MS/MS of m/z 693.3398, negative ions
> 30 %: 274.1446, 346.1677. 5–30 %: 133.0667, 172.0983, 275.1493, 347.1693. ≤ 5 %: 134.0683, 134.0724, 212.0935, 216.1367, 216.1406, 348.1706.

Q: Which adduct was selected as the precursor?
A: [2M-H]-
Q: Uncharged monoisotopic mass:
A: 347.1733
Q: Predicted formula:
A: C19H25NO5
Q: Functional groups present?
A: carboxylic acid; amide; benzene ring
Q: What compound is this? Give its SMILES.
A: O=C(O)CCN(C(=O)COc1ccc2c(c1)CCC2)C1CCOCC1
Q: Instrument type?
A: Bruker timsTOF Pro 2
Q: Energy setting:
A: 40 eV
Q: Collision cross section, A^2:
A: 261.9
